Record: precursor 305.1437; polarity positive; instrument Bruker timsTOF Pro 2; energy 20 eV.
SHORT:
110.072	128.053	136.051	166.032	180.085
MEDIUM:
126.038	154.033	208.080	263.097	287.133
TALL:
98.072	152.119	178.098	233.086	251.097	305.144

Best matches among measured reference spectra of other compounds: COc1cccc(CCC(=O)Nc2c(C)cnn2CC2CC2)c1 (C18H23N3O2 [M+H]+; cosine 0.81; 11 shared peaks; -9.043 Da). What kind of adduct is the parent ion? [M+H]+. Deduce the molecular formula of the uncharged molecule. C15H20N4OS. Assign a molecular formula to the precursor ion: C15H21N4OS+. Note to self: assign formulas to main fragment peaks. 251.097 C11H15N4OS+; 233.086 C11H13N4S+; 152.119 C8H14N3+. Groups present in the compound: amide, pyrazole, thiazole. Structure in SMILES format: CCc1nc(CC(=O)Nc2c(C)cnn2CC2CC2)cs1. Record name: N-[1-(cyclopropylmethyl)-4-methyl-1H-pyrazol-5-yl]-2-(2-ethyl-1,3-thiazol-4-yl)acetamide.
